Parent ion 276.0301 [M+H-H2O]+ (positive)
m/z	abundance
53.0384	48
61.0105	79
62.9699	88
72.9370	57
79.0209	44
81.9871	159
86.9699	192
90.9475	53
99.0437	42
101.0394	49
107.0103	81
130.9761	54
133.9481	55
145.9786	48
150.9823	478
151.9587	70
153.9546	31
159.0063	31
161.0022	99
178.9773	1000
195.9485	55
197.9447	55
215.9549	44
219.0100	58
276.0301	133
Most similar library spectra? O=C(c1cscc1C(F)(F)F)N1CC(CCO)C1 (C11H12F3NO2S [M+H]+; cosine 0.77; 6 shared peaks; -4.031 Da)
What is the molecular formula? C11H10F3NO3S
What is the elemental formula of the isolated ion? C11H9F3NO2S+
Report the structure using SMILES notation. O=C(NCC1(C(=O)O)CC1)c1cscc1C(F)(F)F
Which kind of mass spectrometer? Orbitrap ID-X, MSn scans merged into one pseudo-MS2
Collision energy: merged NCE 20/30/40/60
